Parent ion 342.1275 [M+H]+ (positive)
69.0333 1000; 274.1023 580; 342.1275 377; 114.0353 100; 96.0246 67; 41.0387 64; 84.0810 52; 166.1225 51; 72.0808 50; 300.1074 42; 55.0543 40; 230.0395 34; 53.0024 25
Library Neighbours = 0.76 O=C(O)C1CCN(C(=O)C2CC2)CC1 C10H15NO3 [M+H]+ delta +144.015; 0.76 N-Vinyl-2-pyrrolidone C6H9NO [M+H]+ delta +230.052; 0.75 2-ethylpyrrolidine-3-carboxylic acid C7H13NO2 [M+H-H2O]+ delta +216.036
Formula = C15H20FN3O3S
Precursor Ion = C15H21FN3O3S+
Smiles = CC1(C)CN(C(=O)C2CC2)CCN1S(=O)(=O)c1cncc(F)c1
Name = 4-cyclopropanecarbonyl-1-[(5-fluoropyridin-3-yl)sulfonyl]-2,2-dimethylpiperazine
Instrument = Orbitrap ID-X
Collision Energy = merged NCE 20/30/60
